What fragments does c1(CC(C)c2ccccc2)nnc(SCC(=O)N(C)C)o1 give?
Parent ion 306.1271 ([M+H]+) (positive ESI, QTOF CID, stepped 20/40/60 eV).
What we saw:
strong (>30%): 105.0701 116.0503 261.0696
medium (5-30%): 72.0445 76.0217 77.0385 89.0388 90.0376 103.0542 115.0547 117.0700 118.0324 144.0810 173.1080 189.1024 201.1027 306.1272
weak (<5%): 79.0545 91.0543 145.1022
Ion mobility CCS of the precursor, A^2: 170.2
